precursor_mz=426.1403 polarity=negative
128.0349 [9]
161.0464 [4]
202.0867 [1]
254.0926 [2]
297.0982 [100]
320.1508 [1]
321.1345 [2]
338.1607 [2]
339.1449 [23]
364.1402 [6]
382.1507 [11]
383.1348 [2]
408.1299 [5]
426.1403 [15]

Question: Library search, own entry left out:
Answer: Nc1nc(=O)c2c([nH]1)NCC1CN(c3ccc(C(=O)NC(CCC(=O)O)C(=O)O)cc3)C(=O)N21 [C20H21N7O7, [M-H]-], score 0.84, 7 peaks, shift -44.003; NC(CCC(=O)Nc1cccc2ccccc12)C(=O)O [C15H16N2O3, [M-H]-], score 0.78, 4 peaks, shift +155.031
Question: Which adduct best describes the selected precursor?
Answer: [M-H]-
Question: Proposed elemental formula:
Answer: C20H21N5O6
Question: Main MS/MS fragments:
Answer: 408.1299 C20H18N5O5-; 382.1507 C19H20N5O4-; 364.1402 C19H18N5O3-; 339.1449 C18H19N4O3-; 128.0349 C5H6NO3-
Question: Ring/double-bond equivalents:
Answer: 13
Question: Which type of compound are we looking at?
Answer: Carboxylic acids and derivatives / Amino acids, peptides, and analogues
Question: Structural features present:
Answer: carboxylic acid; amide; benzene ring; pyrimidine
Question: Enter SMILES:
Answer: Nc1nc(=O)c2c(CCc3ccc(C(=O)NC(CCC(=O)O)C(=O)O)cc3)c[nH]c2[nH]1
Question: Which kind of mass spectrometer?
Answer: Orbitrap ID-X
Question: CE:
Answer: NCE 30
